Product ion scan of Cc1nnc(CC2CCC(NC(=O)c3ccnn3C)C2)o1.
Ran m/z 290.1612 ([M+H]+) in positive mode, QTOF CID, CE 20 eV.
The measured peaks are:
small [≤ 5 %]: 83.0611 [C4H7N2+] / 99.0558 [C4H7N2O+] / 126.0668 [C5H8N3O+]. medium [5–30 %]: 109.0403 [C5H5N2O+] / 126.0924 [C7H12NO+] / 208.1090 [C10H14N3O2+]. large [> 30 %]: 165.1029 [C9H13N2O+] / 290.1618 [C14H20N5O2+].
